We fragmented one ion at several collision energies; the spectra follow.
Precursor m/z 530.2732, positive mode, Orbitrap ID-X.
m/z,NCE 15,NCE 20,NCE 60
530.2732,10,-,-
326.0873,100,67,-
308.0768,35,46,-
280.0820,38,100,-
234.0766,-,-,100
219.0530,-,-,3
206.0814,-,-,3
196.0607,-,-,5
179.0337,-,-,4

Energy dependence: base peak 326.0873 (C14H16NO8+) at low CE -> 234.0766 (C12H12NO4+) at high CE.
Adduct: [M+H]+
Fragments: 326.0873 C14H16NO8+; 308.0768 C14H14NO7+; 280.0820 C13H14NO6+; 234.0766 C12H12NO4+
Formula: C29H39NO8
Smiles: COc1cc2c(c(O)c1OCC=C(C)CCC=C(C)CCC=C(C)C)CN(C(CCC(=O)O)C(=O)O)C2=O
